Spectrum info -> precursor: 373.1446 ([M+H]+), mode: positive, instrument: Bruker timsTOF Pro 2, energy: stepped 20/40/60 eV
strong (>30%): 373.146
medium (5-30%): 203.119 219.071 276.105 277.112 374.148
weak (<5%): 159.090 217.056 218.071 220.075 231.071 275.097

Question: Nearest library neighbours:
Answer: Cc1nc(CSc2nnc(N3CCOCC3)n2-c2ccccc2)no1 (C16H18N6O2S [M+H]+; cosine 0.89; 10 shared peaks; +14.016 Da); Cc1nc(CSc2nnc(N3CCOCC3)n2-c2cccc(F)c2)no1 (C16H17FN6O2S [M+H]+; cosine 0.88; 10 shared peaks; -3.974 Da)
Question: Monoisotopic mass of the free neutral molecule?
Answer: 372.1368
Question: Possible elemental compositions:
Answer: C17H20N6O2S (+1.3 ppm), C15H22FN4O4P (+2.8 ppm), C10H20F3N8O2P (-6.9 ppm); 108 CHNOPSFCl formulas within 10 ppm
Question: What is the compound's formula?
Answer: C17H20N6O2S
Question: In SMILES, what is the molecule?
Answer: Cc1nc(CSc2nnc(N3CCOCC3)n2-c2ccccc2C)no1
